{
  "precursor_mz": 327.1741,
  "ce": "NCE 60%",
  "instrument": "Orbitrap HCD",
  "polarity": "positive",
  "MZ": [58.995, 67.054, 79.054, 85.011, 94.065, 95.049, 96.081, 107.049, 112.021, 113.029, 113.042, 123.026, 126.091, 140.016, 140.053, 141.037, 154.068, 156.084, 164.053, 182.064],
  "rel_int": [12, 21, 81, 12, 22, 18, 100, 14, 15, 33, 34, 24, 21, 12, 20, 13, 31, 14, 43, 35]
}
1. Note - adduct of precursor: [M+H]+
2. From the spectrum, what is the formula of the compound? C16H26N2O3S
3. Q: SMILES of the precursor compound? COCC1(O)CCN(C(=O)c2sc(C)nc2CC(C)C)CC1
